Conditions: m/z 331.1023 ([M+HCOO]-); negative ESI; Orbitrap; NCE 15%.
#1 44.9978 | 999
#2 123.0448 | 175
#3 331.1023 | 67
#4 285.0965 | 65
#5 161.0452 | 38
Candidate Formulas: C10H10N10O (+0.7 ppm), C8H19ClN4O5 (-1.0 ppm), C13H18O7 (-4.0 ppm); 18 CHNOPSFCl formulas within 5 ppm
Formula: C13H18O7
Precursor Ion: C14H19O9-
Neutral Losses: CH2O2 (formic acid from the adduct) to 285.0965
Class: Organooxygen compounds / Carbohydrates and carbohydrate conjugates
Name: Gastrodin
Smiles: OCc1ccc(OC2OC(CO)C(O)C(O)C2O)cc1
Main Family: Orchidaceae
